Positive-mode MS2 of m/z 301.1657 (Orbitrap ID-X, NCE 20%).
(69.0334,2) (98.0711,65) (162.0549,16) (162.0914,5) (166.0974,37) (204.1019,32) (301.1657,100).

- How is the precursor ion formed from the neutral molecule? [M+H]+
- Candidate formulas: C16H20N4O2 (-0.7 ppm), C8H24N6O4S (+1.5 ppm), C8H22ClFN8O (-1.6 ppm), C11H23F3N4S (-3.8 ppm), C15H24O6 (+3.8 ppm); 15 CHNOPSFCl formulas within 5 ppm
- Elemental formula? C16H20N4O2
- Write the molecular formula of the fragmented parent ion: C16H21N4O2+
- Identify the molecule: N-(3-acetylphenyl)-3-(3,5-dimethyl-1H-1,2,4-triazol-1-yl)butanamide
- Structure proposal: CC(=O)c1cccc(NC(=O)CC(C)n2nc(C)nc2C)c1
